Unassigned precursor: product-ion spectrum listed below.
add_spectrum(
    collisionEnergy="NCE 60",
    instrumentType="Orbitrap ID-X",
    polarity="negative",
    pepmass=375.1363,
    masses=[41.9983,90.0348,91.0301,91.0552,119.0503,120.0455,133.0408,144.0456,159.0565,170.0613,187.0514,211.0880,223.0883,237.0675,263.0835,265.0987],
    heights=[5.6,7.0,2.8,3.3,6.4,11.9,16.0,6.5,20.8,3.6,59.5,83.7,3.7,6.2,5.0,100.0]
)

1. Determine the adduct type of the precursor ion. [M-H]-
2. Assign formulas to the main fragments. 265.0987 C16H13N2O2-; 211.0880 C13H11N2O-; 159.0565 C9H7N2O-
3. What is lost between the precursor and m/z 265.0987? C6H6O2
4. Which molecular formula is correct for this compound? C22H20N2O4
5. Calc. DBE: 14
6. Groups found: lactone; amide; benzene ring
7. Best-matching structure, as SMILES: O=C(Nc1cccc(NC(=O)C2C3CC4OC(=O)C2C4C3)c1)c1ccccc1
